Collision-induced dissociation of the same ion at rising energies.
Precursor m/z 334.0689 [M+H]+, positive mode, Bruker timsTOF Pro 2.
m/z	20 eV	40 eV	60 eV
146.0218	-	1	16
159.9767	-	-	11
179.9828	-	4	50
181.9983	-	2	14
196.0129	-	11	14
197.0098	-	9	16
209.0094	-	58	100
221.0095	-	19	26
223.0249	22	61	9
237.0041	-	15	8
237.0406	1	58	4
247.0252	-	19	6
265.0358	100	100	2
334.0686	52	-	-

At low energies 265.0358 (C10H9ClF3N2O+) dominates the spectrum; 209.0094 (C7H5ClF3N2+) does so at high energies.
1. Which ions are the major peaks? 265.0358 C10H9ClF3N2O+; 247.0252 C10H7ClF3N2+; 237.0406 C9H9ClF3N2+; 237.0041 C8H5ClF3N2O+; 223.0249 C8H7ClF3N2+; 221.0095 C8H5ClF3N2+; 209.0094 C7H5ClF3N2+; 197.0098 C6H5ClF3N2+
2. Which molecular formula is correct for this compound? C12H11ClF3N5O
3. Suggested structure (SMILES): FC(F)(F)c1cnc(N2CCOCC2c2nc[nH]n2)c(Cl)c1
